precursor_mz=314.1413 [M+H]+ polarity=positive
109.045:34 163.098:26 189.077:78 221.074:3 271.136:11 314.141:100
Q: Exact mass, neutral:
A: 313.1339
Q: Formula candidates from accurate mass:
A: C16H16FN5O (+0.4 ppm), C9H24N5O3PS (+0.9 ppm), C16H24FNS2 (+1.9 ppm), C11H16F5N5 (+4.6 ppm), C8H23N7O2S2 (-4.6 ppm); 16 CHNOPSFCl formulas within 5 ppm
Q: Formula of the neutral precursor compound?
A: C16H16FN5O
Q: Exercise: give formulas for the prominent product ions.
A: 189.077 C9H9N4O+, 163.098 C8H11N4+, 109.045 C7H6F+
Q: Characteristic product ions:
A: 109.045 = fluorobenzyl
Q: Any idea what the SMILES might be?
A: CCc1nc2c(NC(=O)NCc3ccc(F)cc3)cccn2n1
Q: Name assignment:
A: 3-{2-ETHYL-[1,2,4]TRIAZOLO[1,5-A]PYRIDIN-8-YL}-1-[(4-FLUOROPHENYL)METHYL]UREA
Q: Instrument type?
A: Orbitrap ID-X
Q: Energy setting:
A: 20% (normalized)
